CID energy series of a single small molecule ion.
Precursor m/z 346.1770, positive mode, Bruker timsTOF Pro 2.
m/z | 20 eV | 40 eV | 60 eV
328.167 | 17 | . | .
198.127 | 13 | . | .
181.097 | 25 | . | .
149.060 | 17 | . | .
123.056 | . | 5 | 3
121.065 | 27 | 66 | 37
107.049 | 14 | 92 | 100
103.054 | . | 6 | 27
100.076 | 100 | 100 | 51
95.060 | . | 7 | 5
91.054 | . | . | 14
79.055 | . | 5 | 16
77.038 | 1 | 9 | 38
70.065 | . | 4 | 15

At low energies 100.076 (C5H10NO+) dominates the spectrum; 107.049 (C7H7O+) does so at high energies.
- Determine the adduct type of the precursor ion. [M+H]+
- Product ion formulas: 328.167 C18H22N3O3+; 198.127 C14H16N+; 181.097 C9H13N2O2+; 149.060 C9H9O2+; 121.065 C8H9O+; 107.049 C7H7O+; 103.054 C8H7+; 100.076 C5H10NO+
- What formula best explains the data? C18H23N3O4
- Predicted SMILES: CCc1noc(C2(NC(=O)CCc3ccccc3O)CCOCC2)n1
